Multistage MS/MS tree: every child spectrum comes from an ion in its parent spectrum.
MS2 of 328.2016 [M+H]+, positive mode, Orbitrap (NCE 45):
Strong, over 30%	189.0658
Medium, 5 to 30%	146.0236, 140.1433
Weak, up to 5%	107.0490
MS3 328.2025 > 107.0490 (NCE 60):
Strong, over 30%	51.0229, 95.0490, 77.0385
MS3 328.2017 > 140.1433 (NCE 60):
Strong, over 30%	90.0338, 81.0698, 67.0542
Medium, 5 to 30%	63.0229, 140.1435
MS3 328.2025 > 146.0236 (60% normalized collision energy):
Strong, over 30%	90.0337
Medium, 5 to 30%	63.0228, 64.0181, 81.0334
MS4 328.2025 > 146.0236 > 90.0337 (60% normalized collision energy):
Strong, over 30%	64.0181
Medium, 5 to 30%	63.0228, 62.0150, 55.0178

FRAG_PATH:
C19H26N3O2+ -(C10H8N2O2)-> C9H18N+
Formula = C19H25N3O2
Smiles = O=c1c2ccccc2nc(N2CCC3CCCCC3C2)n1CCO
Name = 2-(decahydroisoquinolin-2-yl)-3-(2-hydroxyethyl)-3,4-dihydroquinazolin-4-one
